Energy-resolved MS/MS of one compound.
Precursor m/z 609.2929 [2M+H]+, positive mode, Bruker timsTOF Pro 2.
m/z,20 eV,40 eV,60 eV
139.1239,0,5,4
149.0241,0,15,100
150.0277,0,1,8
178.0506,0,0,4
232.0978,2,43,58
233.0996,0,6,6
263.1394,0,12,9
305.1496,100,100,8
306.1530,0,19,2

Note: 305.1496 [C16H21N2O4+] is the top peak at low CE, replaced by 149.0241 [C8H5O3+] once the energy is high.
Peak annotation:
305.1496 C16H21N2O4+, 263.1394 C14H19N2O3+, 232.0978 C13H14NO3+, 149.0241 C8H5O3+
Formula:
C16H20N2O4
Identity:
4-[4-(N-methylacetamido)piperidine-1-carbonyl]benzoic acid
Output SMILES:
C(C)(=O)N(C)C1CCN(C(=O)c2ccc(C(=O)O)cc2)CC1
